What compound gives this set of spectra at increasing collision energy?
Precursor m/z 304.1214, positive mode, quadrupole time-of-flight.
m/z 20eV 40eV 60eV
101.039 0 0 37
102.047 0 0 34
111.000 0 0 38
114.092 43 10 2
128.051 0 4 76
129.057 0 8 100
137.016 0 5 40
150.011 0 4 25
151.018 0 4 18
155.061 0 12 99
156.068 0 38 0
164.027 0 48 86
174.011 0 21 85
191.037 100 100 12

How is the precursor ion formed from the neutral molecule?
[M+H]+
Exercise: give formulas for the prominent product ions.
191.037 C10H8ClN2+, 174.011 C10H5ClN+, 156.068 C10H8N2+, 155.061 C10H7N2+, 128.051 C9H6N+, 114.092 C6H12NO+, 111.000 C6H4Cl+
Write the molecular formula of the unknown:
C16H18ClN3O
Structure, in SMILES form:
OC12CC1CCN(Cc1c[nH]nc1-c1cccc(Cl)c1)C2
Known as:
rac-(1R,6R)-3-{[3-(3-chlorophenyl)-1H-pyrazol-4-yl]methyl}-3-azabicyclo[4.1.0]heptan-1-ol
